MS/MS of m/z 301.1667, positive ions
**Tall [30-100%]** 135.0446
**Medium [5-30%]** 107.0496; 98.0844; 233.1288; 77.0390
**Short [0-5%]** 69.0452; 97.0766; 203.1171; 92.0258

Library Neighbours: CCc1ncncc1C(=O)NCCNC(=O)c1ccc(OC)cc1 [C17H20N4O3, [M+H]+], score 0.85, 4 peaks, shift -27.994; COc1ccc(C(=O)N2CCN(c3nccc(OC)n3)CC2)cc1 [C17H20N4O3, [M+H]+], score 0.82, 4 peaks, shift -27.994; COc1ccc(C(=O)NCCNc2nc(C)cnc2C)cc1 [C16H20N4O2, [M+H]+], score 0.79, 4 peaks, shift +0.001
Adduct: [M+H]+
Neutral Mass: 300.1586
Candidate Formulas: C13H21FN4O3 (-1.2 ppm), C16H20N4O2 (+2.7 ppm), C14H25N2O3P (-2.9 ppm), C16H28OS2 (+4.2 ppm), C11H20F4N4O (+7.0 ppm); 25 CHNOPSFCl formulas within 10 ppm
Formula: C16H20N4O2
Diagnostic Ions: 135.0446 = methylenedioxybenzyl or methoxybenzoyl; 77.0390 = phenyl
Smiles: COc1cccc(C(=O)N2CCN(C)C(c3ncc[nH]3)C2)c1
Instrument: Bruker timsTOF Pro 2
Collision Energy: 40 eV
Ccs: 170.4
